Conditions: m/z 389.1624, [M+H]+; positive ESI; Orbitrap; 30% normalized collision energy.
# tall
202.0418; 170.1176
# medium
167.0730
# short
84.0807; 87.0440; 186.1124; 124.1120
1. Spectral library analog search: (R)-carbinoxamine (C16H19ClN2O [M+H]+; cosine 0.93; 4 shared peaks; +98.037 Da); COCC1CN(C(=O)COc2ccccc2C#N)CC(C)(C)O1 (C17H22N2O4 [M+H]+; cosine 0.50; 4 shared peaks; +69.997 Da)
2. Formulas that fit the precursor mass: C12H21FN10O2S (-0.6 ppm), C21H25ClN2O3 (-0.6 ppm), C17H29ClF3O2P (+1.4 ppm); 55 CHNOPSFCl formulas within 5 ppm
3. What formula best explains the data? C21H25ClN2O3
4. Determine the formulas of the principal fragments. 202.0418 C12H9ClN+; 170.1176 C9H16NO2+; 167.0730 C12H9N+
5. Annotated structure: O=C(O)CCCN1CCC(OC(c2ccc(Cl)cc2)c2ccccn2)CC1
6. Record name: Bepotastine
